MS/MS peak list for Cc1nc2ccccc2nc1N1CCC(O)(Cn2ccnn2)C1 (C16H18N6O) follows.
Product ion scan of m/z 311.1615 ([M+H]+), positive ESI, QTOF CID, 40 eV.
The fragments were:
102.0346[8]; 143.0612[100] C9H7N2+; 145.0768[15] C9H9N2+; 160.0881[9] C9H10N3+; 172.0878[31] C10H10N3+; 184.0878[4] C11H10N3+; 186.1034[5] C11H12N3+; 224.1192[11] C14H14N3+
Collision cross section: 167.5
